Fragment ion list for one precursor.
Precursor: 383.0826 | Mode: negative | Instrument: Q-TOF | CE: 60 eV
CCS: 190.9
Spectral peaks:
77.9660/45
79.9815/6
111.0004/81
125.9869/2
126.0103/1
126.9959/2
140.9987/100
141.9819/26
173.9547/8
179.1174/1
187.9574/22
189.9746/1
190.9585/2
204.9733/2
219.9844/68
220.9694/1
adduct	[M-H]-
formula	C17H21ClN2O4S
rdbe	8
name	5-chloro-N-(3-cyclohexyl-4-methyl-1,2-oxazol-5-yl)-2-methoxybenzene-1-sulfonamide
smiles	COc1ccc(Cl)cc1S(=O)(=O)Nc1onc(C2CCCCC2)c1C
